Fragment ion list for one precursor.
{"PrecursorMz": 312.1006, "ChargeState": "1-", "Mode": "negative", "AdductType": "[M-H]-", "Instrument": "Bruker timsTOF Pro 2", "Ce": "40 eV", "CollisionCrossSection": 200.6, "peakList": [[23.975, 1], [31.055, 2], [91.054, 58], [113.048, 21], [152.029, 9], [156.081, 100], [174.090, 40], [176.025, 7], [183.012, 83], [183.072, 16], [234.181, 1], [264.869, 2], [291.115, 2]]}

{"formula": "C15H20ClNO4", "groups": "carboxylic acid; tertiary amine; benzene ring; morpholine; aryl chloride", "smiles": "c1cc(Cl)c(CN2CCOC(COCC)C2)cc1C(=O)O"}
